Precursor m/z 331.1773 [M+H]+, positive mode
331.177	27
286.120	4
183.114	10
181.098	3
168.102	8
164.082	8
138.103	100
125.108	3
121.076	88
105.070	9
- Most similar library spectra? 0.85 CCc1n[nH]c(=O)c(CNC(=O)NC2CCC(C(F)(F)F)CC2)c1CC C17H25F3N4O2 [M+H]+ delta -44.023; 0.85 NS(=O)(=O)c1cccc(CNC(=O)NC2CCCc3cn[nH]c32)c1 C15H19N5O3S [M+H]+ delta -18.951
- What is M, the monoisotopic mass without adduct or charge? 330.1692
- Neutral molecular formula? C17H22N4O3
- Annotate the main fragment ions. 183.114 C9H15N2O2+; 138.103 C7H12N3+; 121.076 C7H9N2+
- How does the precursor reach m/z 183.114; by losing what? C8H8N2O
- In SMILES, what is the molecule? CCOc1ccc(NC(=O)NC2CCc3[nH]ncc3C2)cc1OC
- Instrument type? Orbitrap ID-X
- Which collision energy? NCE 20%
